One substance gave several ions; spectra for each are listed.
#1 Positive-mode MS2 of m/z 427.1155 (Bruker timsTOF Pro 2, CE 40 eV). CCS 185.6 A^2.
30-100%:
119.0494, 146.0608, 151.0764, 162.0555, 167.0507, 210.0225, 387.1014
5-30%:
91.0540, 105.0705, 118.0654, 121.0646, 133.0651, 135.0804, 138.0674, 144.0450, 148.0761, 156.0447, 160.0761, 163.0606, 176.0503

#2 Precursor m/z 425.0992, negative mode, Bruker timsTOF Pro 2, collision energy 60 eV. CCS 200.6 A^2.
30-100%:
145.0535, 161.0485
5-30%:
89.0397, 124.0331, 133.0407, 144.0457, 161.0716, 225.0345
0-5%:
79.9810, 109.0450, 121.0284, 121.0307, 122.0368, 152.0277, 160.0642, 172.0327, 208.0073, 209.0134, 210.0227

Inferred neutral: 426.1082 from 427.1155 as [M+H]+, 426.1065 from 425.0992 as [M-H]-
Question: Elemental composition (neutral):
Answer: C19H20F2N2O5S
Question: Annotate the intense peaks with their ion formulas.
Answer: from the [M+H]+ precursor, 167.0507 C9H8FO2+, 148.0761 C9H10NO+, 135.0804 C9H11O+, 119.0494 C8H7O+, 91.0540 C7H7+
Question: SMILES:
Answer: c1(OC(F)F)ccc(CCNS(=O)(=O)c2ccc3c(c2)CCC(=O)N3)cc1OC
